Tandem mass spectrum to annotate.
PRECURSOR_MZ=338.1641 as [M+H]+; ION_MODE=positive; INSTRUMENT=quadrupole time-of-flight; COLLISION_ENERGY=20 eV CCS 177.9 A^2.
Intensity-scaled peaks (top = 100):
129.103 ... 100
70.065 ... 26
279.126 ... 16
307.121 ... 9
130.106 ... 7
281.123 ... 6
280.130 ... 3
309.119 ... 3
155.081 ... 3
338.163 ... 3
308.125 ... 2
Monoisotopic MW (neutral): 337.1557. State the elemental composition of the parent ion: C17H25ClN3O2+. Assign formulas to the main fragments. 279.126 C15H20ClN2O+, 129.103 C6H13N2O+, 70.065 C4H8N+. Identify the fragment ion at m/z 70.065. C4H8N+. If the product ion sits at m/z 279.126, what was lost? C2H5NO. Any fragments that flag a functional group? 70.065 = pyrrolinium (proline/pyrrolidine immonium). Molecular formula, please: C17H24ClN3O2. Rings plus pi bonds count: 7. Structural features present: amide; urea; benzene ring; pyrrolidine; aryl chloride. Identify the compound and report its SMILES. CNC(=O)C1CCCN1C(=O)NCC(C)(C)c1cccc(Cl)c1.
